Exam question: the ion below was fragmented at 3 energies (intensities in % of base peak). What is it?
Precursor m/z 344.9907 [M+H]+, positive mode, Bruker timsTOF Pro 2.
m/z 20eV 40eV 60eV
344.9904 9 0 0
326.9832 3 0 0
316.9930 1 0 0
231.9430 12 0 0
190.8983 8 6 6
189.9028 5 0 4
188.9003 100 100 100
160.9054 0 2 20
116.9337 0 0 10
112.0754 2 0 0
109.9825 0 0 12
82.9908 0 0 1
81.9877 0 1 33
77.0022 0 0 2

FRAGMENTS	231.9430 C7H7BrNOS+, 188.9003 C5H2BrOS+, 160.9054 C4H2BrS+, 109.9825 C5H2OS+, 81.9877 C4H2S+
FORMULA	C12H13BrN2O3S
SMILES	CC(C)N1C(=O)CC(NC(=O)c2sccc2Br)C1=O
